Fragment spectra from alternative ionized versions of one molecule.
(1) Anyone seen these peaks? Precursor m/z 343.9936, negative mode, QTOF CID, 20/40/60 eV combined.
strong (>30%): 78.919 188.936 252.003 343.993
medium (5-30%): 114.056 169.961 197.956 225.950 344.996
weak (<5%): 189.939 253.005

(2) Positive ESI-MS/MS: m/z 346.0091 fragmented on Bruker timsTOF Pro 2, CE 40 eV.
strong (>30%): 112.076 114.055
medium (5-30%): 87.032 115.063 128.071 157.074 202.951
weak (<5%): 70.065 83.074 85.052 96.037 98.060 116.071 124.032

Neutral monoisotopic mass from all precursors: 345.0009 from 343.9936 as [M-H]-, 345.0018 from 346.0091 as [M+H]+.
{"formula": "C13H13BrFNO4", "fragments": "from the [M+H]+ precursor, 202.951 C7H5BrFO+; 157.074 C7H11NO3+; 114.055 C5H8NO2+; 112.076 C6H10NO+; 87.032 C3H5NO2+", "smiles": "O=C(O)C1CCN(C(=O)COc2ccc(Br)cc2F)C1"}
